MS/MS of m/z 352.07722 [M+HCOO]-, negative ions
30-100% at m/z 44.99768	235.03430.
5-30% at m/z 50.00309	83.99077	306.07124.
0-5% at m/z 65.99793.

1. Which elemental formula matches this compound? C14H14FN3O2S
2. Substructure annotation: amide; benzene ring; thiazole; aryl fluoride
3. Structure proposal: CCNC(=O)c1nc(C(=O)NCc2ccccc2F)cs1
4. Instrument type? Orbitrap ID-X
5. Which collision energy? stepped or merged NCE 15/20/60
